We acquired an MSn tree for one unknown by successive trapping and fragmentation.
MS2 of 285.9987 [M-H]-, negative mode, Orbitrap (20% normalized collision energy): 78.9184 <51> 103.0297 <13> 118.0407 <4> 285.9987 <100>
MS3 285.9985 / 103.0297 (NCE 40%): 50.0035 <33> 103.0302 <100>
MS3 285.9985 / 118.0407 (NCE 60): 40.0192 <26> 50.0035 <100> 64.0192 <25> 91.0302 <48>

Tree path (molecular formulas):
C13H9BrN3-, minus C7H6BrN gives C6H3N2-
C13H9BrN3-, minus C7H5Br gives C6H4N3-
State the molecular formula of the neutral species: C13H10BrN3
Deduced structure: N#Cc1ccc(NCc2cccc(Br)c2)cn1
